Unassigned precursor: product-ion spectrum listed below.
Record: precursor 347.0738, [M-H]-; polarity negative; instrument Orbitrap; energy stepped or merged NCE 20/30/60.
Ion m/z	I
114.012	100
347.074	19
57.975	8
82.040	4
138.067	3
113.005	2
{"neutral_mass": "348.0812", "precursor_ion": "C16H16ClN4OS-", "formula": "C16H17ClN4OS", "smiles": "Cc1nc2sc(C(c3ccccc3Cl)N3CCCC3)c(O)n2n1"}
